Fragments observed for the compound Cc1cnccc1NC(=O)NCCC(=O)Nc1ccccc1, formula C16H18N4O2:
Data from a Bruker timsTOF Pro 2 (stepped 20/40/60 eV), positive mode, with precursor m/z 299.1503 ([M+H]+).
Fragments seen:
peaks = {
    94.066: (132, "C6H8N+"),
    107.061: (23, "C6H7N2+"),
    109.077: (191, "C6H9N2+"),
    135.056: (1000, "C7H7N2O+"),
    165.103: (201, "C9H13N2O+")
}
Collision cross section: 173.8
